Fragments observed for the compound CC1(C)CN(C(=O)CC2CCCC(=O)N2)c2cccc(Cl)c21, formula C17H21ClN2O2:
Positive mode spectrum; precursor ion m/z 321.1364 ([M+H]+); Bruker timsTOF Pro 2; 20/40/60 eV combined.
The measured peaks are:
strong (>30%): 321.137 [C17H22ClN2O2+] 98.061 [C5H8NO+] 182.074 [C10H13ClN+] 224.085 [C12H15ClNO+]
medium (5-30%): 140.071 [C7H10NO2+] 140.027 [C7H7ClN+]
weak (<5%): 132.081 [C9H10N+]
